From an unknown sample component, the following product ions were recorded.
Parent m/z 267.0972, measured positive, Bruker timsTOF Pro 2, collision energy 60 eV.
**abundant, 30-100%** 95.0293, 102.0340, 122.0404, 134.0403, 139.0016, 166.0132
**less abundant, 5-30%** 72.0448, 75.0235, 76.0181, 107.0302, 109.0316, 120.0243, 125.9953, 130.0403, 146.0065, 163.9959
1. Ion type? [M+H]+
2. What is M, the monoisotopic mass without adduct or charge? 266.0889
3. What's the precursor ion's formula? C13H16FN2OS+
4. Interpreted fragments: 139.0016 C7H4FS+, 122.0404 C7H5FN+, 95.0293 C6H4F+
5. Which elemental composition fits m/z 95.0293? C6H4F+
6. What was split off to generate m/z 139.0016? C6H12N2O
7. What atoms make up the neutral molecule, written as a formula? C13H15FN2OS
8. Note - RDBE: 7
9. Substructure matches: amide; nitrile; thioether; benzene ring; aryl fluoride
10. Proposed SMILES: CC(C)CNC(=O)CSc1ccc(C#N)cc1F
